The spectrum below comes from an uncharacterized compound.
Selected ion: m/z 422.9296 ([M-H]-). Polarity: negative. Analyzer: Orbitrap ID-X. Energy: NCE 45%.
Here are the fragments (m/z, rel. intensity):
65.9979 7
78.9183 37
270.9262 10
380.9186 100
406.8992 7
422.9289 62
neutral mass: 423.9381
precursor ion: C17H10BrCl2N2O2-
fragments: 406.8992 C16H6BrCl2N2O2-, 380.9186 C15H8BrCl2N2O-, 270.9262 C9H5BrClN2O-, 78.9183 Br-
diagnostic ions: 78.9183 = bromide
formula: C17H11BrCl2N2O2
rdbe: 12
groups: ketone, aniline nitrogen, benzene ring, pyridine, aryl chloride, aryl bromide
smiles: CC(=O)c1c(Nc2ccc(Cl)cc2)[nH]c2c(Br)ccc(Cl)c2c1=O
